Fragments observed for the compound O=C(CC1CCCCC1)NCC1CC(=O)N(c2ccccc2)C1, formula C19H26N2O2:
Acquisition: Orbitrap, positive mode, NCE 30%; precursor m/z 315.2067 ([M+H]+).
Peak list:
191.1177;999 [C11H15N2O+] / 97.1009;161 [C7H13+] / 174.0913;60 [C11H12NO+] / 125.0960;44 [C8H13O+] / 98.0597;40 [C5H8NO+]
55.0541;24 [C4H7+]
